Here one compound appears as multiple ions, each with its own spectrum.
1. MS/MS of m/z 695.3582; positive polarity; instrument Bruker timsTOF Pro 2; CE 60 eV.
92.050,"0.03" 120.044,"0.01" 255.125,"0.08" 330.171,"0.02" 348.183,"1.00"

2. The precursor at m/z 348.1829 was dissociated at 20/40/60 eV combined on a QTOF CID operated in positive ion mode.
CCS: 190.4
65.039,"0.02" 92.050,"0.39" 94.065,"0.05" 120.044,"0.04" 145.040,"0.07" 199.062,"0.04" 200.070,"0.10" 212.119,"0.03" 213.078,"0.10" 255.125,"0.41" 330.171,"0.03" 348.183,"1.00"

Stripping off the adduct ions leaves 347.1755 from 695.3582 as [2M+H]+; 347.1756 from 348.1829 as [M+H]+.
Q: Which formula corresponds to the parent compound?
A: C20H21N5O
Q: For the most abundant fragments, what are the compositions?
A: from the [2M+H]+ precursor, 348.183 C20H22N5O+; 255.125 C14H15N4O+
Q: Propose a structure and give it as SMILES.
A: Cc1cccc(C(=O)Nc2cccc(-c3nnc4n3CCCCC4)c2)n1
